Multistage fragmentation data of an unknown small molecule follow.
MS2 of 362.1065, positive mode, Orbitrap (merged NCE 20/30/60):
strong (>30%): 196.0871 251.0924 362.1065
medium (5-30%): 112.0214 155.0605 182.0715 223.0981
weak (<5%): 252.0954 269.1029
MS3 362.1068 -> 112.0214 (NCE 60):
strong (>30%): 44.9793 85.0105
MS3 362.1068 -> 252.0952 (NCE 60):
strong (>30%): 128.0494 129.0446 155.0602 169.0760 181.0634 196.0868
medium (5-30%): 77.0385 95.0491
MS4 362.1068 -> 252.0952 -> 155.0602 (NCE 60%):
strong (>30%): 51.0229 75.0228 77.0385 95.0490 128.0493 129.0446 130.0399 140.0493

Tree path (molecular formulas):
C19H16N5OS+ -(C14H10N4O)-> C5H6NS+
adduct	[M+H]+
formula	C19H15N5OS
smiles	Cc1nn(-c2ccccc2)c2nc3c(cc12)C(=O)NC(c1cccs1)N3
